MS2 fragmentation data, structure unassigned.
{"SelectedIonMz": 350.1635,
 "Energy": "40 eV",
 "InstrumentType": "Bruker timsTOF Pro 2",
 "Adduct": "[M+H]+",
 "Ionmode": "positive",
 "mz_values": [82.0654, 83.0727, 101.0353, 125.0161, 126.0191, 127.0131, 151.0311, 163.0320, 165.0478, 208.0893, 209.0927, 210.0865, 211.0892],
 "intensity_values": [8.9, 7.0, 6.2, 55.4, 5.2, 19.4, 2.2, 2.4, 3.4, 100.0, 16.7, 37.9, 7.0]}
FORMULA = C18H24ClN3O2
SMILES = CC(C)OCc1noc(CN2CCCCC2c2ccc(Cl)cc2)n1
